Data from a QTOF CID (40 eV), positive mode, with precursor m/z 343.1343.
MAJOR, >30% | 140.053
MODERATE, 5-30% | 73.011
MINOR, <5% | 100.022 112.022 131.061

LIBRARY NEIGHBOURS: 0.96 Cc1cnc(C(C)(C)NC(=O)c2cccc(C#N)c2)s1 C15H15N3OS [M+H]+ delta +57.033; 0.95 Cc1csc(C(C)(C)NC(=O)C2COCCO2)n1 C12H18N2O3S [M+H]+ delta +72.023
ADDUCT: [M+H]+
FORMULA: C16H18N6OS
SMILES: Cc1cnc(C(C)(C)NC(=O)Cc2ccc(-n3cnnn3)cc2)s1
